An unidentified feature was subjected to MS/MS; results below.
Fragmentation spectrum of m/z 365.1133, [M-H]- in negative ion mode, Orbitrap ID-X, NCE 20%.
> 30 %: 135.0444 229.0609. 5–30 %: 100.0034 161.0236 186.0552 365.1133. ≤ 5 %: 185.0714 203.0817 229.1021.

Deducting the [M-H]- adduct from the precursor gives 365.1133 + 1.0073 = 366.1206 Da.
With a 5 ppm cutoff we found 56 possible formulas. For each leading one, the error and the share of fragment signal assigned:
C14H19N6O4P +0.1 ppm, 100%
C10H16F2N8O5 -1.6 ppm, 100%
C18H20F2N2O2S -2.1 ppm, 100%
C20H18N2O5 -2.7 ppm, 99%
C11H20FN6O5P -3.0 ppm, 100%
Tie-break: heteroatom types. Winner C20H18N2O5 (-2.7 ppm, RDBE 13); runner-up C14H19N6O4P needs more element kinds.
Working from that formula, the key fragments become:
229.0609 C12H9N2O3-, loss of C8H8O2
186.0552 C11H8NO2-, loss of C9H9NO3
161.0236 C9H5O3-, loss of C11H12N2O2
135.0444 C8H7O2-, loss of C12H10N2O3
100.0034 C3H2NO3-, loss of C17H15NO2
We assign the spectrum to N-Caffeoyltryptophan, formula C20H18N2O5, SMILES O=C(C=Cc1ccc(O)c(O)c1)NC(Cc1c[nH]c2ccccc12)C(=O)O.
